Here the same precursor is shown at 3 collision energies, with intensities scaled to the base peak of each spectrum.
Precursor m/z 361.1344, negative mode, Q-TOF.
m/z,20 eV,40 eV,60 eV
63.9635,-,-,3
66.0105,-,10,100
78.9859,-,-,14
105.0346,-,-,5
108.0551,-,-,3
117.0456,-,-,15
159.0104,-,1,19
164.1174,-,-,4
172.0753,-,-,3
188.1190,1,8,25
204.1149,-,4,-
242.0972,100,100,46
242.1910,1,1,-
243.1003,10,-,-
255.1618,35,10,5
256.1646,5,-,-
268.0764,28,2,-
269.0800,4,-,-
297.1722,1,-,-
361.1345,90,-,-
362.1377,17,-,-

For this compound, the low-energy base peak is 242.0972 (C10H16N3O2S-) and the high-energy base peak is 66.0105 (C2N3-).
Fragmented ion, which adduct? [M-H]-. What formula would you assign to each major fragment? 268.0764 C11H14N3O3S-; 242.0972 C10H16N3O2S-; 117.0456 C7H5N2-; 78.9859 CH3O2S-; 66.0105 C2N3-. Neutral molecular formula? C17H22N4O3S. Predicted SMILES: O=C(CS(=O)(=O)c1nc(CCC2CCCC2)n[nH]1)Nc1ccccc1. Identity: 2-{[3-(2-cyclopentylethyl)-1H-1,2,4-triazol-5-yl]sulfonyl}-N-phenylacetamide.
